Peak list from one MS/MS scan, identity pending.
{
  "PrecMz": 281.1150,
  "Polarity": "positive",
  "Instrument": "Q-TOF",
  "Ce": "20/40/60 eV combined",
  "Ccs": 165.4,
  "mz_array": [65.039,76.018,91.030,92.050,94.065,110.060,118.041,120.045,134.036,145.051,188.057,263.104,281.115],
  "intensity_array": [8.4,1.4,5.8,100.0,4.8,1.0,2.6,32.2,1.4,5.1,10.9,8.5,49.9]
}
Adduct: [M+H]+
Formula: C14H12N6O
Smiles: Cc1cccc(C(=O)Nc2ccc(-n3cncn3)cn2)n1
